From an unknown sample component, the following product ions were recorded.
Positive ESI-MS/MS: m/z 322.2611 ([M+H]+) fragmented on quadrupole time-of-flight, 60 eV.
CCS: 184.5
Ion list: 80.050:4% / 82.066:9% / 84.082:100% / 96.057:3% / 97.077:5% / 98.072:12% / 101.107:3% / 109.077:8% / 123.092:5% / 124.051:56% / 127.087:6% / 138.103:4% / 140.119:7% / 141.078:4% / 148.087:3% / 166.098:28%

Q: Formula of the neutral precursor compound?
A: C17H31N5O
Q: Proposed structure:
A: CC(C)c1nn(C)cc1NC(=O)NC1CCN(C(C)(C)C)CC1
